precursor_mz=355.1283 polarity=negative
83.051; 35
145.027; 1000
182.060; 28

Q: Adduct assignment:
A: [M-H]-
Q: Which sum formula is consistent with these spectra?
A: C17H19F3N2O3
Q: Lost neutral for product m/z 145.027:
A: C10H14N2O3
Q: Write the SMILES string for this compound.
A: O=C(O)C(C1CC1)N1CCN(C(=O)c2cccc(C(F)(F)F)c2)CC1
Q: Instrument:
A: Bruker timsTOF Pro 2
Q: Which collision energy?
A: 60 eV
Q: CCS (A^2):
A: 188.0
